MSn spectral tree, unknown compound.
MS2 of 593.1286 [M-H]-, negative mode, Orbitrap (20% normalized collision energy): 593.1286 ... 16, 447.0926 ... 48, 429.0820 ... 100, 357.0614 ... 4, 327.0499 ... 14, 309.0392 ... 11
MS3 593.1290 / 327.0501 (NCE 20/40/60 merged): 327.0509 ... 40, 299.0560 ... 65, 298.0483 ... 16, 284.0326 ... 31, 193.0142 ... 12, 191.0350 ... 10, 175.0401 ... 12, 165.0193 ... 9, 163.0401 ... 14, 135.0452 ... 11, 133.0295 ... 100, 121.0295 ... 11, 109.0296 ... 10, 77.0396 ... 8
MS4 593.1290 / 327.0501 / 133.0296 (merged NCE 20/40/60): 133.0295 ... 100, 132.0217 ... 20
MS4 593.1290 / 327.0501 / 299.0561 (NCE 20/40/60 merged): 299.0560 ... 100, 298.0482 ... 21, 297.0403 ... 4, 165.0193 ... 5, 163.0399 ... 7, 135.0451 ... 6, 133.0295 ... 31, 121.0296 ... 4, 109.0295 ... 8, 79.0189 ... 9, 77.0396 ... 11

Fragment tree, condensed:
C30H25O13-, minus C13H14O6 gives C17H11O7-, minus C9H6O5 gives C8H5O2-
C30H25O13-, minus C13H14O6 gives C17H11O7-, minus CO gives C16H11O6-
{"formula": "C30H26O13", "np_class": "Shikimates and Phenylpropanoids; Flavonoids; Flavones", "smiles": "O=C(C=Cc1ccc(O)cc1)OC1C(c2c(O)cc(O)c3c(=O)cc(-c4ccc(O)c(O)c4)oc23)OC(CO)C(O)C1O", "name": "Orientin-2''-O-p-trans-coumarate"}
